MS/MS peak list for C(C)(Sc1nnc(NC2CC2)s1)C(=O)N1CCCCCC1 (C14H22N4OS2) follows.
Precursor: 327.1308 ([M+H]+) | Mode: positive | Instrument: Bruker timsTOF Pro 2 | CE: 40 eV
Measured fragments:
98.097, 100% | 124.088, 55% | 152.082, 35% | 200.032, 27% | 228.026, 27% | 126.128, 17% | 83.061, 14% | 154.123, 8% | 142.044, 6% | 100.022, 5% | 100.113, 5% | 230.023, 4%
CCS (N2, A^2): 177.0
